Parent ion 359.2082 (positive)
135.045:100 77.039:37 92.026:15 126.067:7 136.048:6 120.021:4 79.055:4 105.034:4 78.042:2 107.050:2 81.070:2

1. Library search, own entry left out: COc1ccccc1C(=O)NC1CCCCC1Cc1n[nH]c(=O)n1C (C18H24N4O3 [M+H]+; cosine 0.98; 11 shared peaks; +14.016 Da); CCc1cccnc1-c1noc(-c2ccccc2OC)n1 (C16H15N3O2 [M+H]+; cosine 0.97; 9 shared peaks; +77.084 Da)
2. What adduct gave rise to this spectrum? [M+H]+
3. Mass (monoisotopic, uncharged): 358.2005
4. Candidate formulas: C19H26N4O3 (+1.2 ppm), C15H30F3N2O2P (+3.4 ppm), C17H23FN8 (-5.7 ppm), C14H32F2N4S2 (-7.6 ppm), C17H33F3S2 (+9.3 ppm); 44 CHNOPSFCl formulas within 10 ppm
5. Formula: C19H26N4O3
6. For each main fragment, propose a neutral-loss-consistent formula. 135.045 C8H7O2+; 126.067 C5H8N3O+; 105.034 C7H5O+; 92.026 C4H2N3+; 79.055 C6H7+; 77.039 C6H5+
7. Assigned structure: COc1ccccc1C(=O)NC1CCCCC1Cc1nn(C)c(=O)n1C
8. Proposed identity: N-[(1R,2R)-2-[(1,4-dimethyl-5-oxo-4,5-dihydro-1H-1,2,4-triazol-3-yl)methyl]cyclohexyl]-2-methoxybenzamide
9. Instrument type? Bruker timsTOF Pro 2
10. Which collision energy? 60 eV
11. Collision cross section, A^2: 188.0
